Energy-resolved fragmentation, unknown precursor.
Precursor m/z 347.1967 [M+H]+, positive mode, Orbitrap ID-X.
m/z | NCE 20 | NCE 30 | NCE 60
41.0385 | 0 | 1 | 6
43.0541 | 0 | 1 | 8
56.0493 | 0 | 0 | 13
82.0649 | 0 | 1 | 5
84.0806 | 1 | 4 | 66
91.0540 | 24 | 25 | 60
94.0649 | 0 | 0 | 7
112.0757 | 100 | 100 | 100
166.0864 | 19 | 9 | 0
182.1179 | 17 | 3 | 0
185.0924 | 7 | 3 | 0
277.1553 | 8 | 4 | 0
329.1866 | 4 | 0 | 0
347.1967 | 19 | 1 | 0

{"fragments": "182.1179 C10H16NO2+; 166.0864 C9H12NO2+; 112.0757 C6H10NO+; 91.0540 C7H7+; 84.0806 C5H10N+; 56.0493 C3H6N+", "formula": "C19H26N2O4", "smiles": "CC(C)C(=O)N1CCC(C(=O)N(CC(=O)O)Cc2ccccc2)CC1"}
